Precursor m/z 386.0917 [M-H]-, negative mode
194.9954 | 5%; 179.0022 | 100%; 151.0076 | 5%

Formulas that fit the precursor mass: C19H18ClN3O4 (+1.0 ppm), C9H21F3N3O8P (-7.4 ppm), C16H22ClN3O4S (-7.7 ppm), C10H21ClF3N3O7 (-7.8 ppm), C15H20ClFN5O2P (-9.7 ppm); 149 CHNOPSFCl formulas within 10 ppm
Provide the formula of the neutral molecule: C19H18ClN3O4
Molecular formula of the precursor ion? C19H17ClN3O4-
2D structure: CCOc1ccc(-c2nonc2NC(=O)c2ccc(Cl)cc2)cc1OCC
Which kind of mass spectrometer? Bruker timsTOF Pro 2
CE: 40 eV
Collision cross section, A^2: 189.7
